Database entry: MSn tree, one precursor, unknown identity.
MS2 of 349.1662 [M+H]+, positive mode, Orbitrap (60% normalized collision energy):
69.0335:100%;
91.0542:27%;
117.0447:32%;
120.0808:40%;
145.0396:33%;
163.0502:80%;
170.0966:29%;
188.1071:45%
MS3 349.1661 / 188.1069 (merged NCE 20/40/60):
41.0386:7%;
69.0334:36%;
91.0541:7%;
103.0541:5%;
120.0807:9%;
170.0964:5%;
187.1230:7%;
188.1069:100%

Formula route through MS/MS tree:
C20H21N4O2+, minus C8H7N3O gives C12H14NO+
1. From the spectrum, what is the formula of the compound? C20H20N4O2
2. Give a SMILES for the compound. c12[nH]ncc1cccc2C(=O)NC(CN1CCCC1=O)c1ccccc1
